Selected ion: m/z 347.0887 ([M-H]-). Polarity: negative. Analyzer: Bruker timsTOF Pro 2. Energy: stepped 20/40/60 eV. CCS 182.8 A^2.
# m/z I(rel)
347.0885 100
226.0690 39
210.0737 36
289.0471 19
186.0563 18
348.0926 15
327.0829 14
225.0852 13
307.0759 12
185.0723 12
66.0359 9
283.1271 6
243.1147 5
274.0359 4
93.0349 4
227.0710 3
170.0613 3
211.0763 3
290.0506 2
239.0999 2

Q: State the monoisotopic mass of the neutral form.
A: 348.0955
Q: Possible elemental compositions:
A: C14H18F2N2O4S (+1.3 ppm), C9H13F5N6O3 (-2.7 ppm), C19H15F3O3 (-3.9 ppm), C9H14ClFN10O2 (-4.0 ppm), C11H14F2N6O5 (-9.8 ppm); 107 CHNOPSFCl formulas within 10 ppm
Q: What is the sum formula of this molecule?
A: C14H18F2N2O4S
Q: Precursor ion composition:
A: C14H17F2N2O4S-
Q: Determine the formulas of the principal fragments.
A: 327.0829 C14H16FN2O4S-, 289.0471 C11H11F2N2O3S-, 210.0737 C11H10F2NO-
Q: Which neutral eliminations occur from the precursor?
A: FH (hydrogen fluoride) to 327.0829
Q: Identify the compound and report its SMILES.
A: C1(F)CN(C(=O)c2ccc(S(=O)(=O)NCC(C)O)cc2)CC1F
